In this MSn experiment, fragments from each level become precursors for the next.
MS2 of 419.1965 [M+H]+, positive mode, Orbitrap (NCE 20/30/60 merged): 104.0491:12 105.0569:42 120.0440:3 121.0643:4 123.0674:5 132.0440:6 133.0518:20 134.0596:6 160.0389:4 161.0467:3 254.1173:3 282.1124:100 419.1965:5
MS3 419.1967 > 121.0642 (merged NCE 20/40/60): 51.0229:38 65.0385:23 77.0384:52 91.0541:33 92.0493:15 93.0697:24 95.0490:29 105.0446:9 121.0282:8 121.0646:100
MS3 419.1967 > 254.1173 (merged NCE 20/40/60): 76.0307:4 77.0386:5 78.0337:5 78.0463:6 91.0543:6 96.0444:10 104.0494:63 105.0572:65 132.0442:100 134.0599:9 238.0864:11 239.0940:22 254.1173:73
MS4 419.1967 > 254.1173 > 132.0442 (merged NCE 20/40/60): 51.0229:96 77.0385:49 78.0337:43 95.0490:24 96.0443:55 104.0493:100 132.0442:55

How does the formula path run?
C25H27N2O4+ -(C17H18N2O3)-> C8H9O+
C25H27N2O4+ -(C9H11NO2)-> C16H16NO2+ -(C8H10O)-> C8H6NO+
{"formula": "C25H26N2O4", "smiles": "CCOc1ccccc1NC(=O)c1cccc(NC(=O)COc2c(C)cccc2C)c1"}
